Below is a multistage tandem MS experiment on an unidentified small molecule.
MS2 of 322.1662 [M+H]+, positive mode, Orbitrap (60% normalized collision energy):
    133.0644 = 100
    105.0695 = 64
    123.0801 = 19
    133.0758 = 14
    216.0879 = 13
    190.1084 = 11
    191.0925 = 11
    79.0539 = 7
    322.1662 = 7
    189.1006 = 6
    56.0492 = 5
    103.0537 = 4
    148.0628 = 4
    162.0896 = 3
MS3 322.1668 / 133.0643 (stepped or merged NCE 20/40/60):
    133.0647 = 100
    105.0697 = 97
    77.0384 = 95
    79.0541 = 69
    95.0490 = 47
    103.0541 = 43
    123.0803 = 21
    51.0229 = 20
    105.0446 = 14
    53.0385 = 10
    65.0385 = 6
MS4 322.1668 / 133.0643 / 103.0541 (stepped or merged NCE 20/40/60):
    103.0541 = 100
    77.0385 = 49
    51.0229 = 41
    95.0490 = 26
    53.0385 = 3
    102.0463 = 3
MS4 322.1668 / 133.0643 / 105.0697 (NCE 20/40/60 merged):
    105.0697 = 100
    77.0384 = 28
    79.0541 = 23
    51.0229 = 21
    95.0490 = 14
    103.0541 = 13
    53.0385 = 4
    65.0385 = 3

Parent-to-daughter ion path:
C18H20N5O+, minus C9H11N5 gives C9H9O+, minus CH2O gives C8H7+
C18H20N5O+, minus C9H11N5 gives C9H9O+, minus CO gives C8H9+
Neutral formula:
C18H19N5O
2D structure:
Cc1ccc(C)c(C(=O)Nc2cnc(-n3nc(C)cc3C)nc2)c1
